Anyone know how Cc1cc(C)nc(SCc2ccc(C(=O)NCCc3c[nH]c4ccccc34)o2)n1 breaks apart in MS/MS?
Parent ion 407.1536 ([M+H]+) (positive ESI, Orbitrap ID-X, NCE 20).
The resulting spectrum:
81.0333:4% (C5H5O+)
124.0392:4% (C6H6NO2+)
130.0652:3% (C9H8N+)
141.0479:31% (C6H9N2S+)
144.0806:21% (C10H10N+)
185.0709:31% (C11H9N2O+)
210.0918:2%
222.0914:4%
224.1075:3%
238.0866:5% (C15H12NO2+)
239.1180:9% (C15H15N2O+)
250.0860:5% (C16H12NO2+)
256.0971:2%
264.0799:5% (C12H14N3O2S+)
267.1130:100% (C16H15N2O2+)
407.1537:31% (C22H23N4O2S+)
